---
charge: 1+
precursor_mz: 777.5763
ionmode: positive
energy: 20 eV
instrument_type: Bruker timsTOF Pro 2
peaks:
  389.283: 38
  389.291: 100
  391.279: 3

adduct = [2M+H]+
neutral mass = 388.2838
formula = C22H36N4O2
fragments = 389.291 C22H37N4O2+
